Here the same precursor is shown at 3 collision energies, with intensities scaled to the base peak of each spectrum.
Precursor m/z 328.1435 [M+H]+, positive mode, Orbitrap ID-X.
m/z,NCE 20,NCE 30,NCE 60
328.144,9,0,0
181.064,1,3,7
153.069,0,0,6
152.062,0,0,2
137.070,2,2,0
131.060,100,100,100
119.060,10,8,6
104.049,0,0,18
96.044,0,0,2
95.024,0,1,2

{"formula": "C21H17N3O", "smiles": "O=C(NCc1cnn2ccccc12)c1ccc(-c2ccccc2)cc1"}
